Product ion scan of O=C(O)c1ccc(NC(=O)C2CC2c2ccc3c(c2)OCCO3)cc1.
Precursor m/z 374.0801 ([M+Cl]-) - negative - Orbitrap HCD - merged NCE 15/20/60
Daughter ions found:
m/e, Abund %
92.0500, 20
147.0447, 12
149.0601, 28
175.0397, 11
338.1032, 100
